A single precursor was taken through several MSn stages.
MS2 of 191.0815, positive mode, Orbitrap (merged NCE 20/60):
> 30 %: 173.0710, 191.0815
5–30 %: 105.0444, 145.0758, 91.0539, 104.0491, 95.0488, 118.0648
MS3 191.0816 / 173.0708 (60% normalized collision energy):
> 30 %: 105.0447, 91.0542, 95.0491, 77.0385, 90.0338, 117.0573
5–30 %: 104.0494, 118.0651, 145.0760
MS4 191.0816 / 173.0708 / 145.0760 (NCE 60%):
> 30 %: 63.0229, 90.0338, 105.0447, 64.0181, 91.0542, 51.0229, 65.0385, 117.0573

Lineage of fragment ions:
C10H11N2O2+, minus H2O gives C10H9N2O+, minus CO gives C9H9N2+
Which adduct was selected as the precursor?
[M+H]+
Molecular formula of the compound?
C10H10N2O2
Identified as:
2,4-dimethylpyrrolo[1,2-a]pyrimidine-8-carboxylic acid
Structure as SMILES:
OC(=O)c1ccn2c(C)cc(C)nc12
